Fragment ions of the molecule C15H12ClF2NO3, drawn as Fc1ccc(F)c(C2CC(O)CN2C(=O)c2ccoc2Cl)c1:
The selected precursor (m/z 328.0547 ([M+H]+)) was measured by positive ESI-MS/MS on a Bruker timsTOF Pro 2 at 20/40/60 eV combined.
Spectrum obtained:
128.974,100 C5H2ClO2+
328.055,27 C15H13ClF2NO3+
86.964,10
72.985,6 C3H2Cl+
188.011,5 C7H7ClNO3+
310.045,3 C15H11ClF2NO2+
100.979,2 C4H2ClO+
